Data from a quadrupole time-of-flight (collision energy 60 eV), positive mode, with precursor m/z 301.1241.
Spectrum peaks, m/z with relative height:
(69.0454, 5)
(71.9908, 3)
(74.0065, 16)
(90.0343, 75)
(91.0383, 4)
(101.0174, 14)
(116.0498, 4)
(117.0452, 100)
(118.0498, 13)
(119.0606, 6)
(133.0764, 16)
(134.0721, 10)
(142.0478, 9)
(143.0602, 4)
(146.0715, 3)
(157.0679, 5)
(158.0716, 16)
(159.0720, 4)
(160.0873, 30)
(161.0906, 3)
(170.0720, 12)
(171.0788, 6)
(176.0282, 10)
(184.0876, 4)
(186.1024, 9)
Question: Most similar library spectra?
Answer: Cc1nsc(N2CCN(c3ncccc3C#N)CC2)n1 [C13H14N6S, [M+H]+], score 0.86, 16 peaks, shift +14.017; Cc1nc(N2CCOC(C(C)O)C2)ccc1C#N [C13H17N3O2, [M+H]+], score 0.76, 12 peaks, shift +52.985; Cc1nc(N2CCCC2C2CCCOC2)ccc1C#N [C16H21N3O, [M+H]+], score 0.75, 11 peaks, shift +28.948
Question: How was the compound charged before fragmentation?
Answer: [M+H]+
Question: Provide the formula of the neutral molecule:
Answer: C14H16N6S
Question: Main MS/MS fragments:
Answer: 170.0720 C10H8N3+, 160.0873 C9H10N3+, 158.0716 C9H8N3+, 134.0721 C7H8N3+, 133.0764 C8H9N2+, 117.0452 C7H5N2+, 101.0174 C3H5N2S+, 90.0343 C6H4N+
Question: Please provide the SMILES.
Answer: Cc1cc(C#N)cc(N2CCN(c3nc(C)ns3)CC2)n1
